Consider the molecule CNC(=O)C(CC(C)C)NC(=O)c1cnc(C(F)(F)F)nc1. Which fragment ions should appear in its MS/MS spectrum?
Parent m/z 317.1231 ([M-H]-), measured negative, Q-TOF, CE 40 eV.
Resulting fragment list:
```
(147.0178 1.00) C5H2F3N2-
(112.0276 0.80) C4H4N2O2-
(169.0981 0.45) C8H13N2O2-
(186.0289 0.07) C7H3F3N3-
(260.0496 0.04)
```
